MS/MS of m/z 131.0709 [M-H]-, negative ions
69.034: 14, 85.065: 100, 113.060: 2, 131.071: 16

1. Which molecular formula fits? C6H12O3
2. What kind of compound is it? Fatty Acyls / Fatty acids and conjugates
3. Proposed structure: CC(C)CC(O)C(=O)O
4. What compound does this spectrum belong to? (R)-2-Hydroxy-4-methylpentanoic acid
5. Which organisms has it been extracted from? Homo sapiens, Annona muricata
6. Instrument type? Orbitrap ID-X
7. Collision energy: NCE 30%
